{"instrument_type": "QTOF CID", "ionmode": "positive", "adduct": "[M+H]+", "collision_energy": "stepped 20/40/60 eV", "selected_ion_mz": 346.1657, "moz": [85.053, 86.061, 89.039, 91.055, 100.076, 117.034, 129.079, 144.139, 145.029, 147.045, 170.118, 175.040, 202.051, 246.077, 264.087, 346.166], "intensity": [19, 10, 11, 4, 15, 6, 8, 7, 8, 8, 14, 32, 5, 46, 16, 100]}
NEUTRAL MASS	345.1576
PRECURSOR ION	C19H24NO5+
FRAGMENTS	246.077 C13H12NO4+; 175.040 C10H7O3+; 85.053 C4H7NO+
DIAGNOSTIC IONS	100.076 = methylene-morpholinium
FORMULA	C19H23NO5
RDBE	9
GROUPS	amide; benzene ring; morpholine
SMILES	c1cc2ccc(OCC(=O)N3CCOCC3CC(C)C)cc2oc1=O
